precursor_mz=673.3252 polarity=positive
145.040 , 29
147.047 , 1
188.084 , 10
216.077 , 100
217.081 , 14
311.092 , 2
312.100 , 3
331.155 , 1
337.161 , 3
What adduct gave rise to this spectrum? [2M+H]+. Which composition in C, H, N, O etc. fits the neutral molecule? C19H20N4O2. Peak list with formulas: 216.077 C11H10N3O2+, 188.084 C10H10N3O+, 145.040 C8H5N2O+. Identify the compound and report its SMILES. CCc1ccccc1NC(=O)CN(C)C(=O)c1ccc2[nH]cnc2c1. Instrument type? Bruker timsTOF Pro 2. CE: 40 eV. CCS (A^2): 255.2.
